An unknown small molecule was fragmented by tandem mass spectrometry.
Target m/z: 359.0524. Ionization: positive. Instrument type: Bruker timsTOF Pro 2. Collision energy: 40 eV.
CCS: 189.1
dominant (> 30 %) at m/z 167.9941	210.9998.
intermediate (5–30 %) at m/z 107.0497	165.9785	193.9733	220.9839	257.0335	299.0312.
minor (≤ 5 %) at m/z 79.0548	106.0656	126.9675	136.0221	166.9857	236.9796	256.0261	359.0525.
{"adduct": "[M+H]+", "neutral_mass": "358.0446", "precursor_ion": "C17H15N2O3S2+", "formula": "C17H14N2O3S2", "groups": "carboxylic acid, amide, benzene ring, thiophene, thiazole", "smiles": "c1(C(CC(=O)O)NC(=O)c2cnc(-c3ccsc3)s2)ccccc1"}
